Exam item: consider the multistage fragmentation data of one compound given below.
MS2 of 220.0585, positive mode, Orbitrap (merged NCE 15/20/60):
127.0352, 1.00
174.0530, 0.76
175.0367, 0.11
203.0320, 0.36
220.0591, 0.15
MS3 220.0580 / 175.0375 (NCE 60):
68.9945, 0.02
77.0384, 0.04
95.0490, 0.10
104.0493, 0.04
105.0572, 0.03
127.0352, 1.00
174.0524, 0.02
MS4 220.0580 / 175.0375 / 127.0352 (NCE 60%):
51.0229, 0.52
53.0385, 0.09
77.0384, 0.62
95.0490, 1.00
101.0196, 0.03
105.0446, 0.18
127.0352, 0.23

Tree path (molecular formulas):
C9H9F3NO2+, minus CH3NO gives C8H6F3O+, minus CHFO gives C7H5F2+
Adduct	[M+H]+
Formula	C9H8F3NO2
Smiles	C(N)(C(=O)O)c1ccc(C(F)(F)F)cc1
